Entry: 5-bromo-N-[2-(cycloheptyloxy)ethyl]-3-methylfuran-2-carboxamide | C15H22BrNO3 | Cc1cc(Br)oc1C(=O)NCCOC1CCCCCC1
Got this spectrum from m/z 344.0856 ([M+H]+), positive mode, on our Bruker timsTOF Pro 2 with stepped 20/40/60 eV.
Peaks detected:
**tall (above 30% of base peak)** 186.939, 247.992
**medium (5-30%)** 130.950, 229.981
**short (below 5%)** 230.966
Ion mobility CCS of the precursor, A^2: 176.8
